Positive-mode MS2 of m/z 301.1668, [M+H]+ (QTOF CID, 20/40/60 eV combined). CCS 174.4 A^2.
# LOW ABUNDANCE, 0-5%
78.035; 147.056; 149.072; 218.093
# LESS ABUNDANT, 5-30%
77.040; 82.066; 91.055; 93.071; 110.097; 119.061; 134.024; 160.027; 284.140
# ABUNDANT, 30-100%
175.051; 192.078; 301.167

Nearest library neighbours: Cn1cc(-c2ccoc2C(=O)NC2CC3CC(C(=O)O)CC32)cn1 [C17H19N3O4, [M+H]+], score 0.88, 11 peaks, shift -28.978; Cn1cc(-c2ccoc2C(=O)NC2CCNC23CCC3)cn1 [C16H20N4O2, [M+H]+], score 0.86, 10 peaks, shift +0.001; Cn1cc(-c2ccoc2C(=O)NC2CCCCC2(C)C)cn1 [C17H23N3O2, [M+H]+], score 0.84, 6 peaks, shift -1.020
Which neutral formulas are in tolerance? C9H20N10S (+0.7 ppm), C16H20N4O2 (+3.0 ppm), C15H25ClN2O2 (-3.1 ppm); 25 CHNOPSFCl formulas within 10 ppm
Suggest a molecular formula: C16H20N4O2
Assign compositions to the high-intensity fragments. 192.078 C9H10N3O2+; 175.051 C9H7N2O2+; 134.024 C7H4NO2+; 119.061 C7H7N2+; 110.097 C7H12N+
Give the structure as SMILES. Cn1cc(-c2ccoc2C(=O)NC2CC(N)C23CCC3)cn1
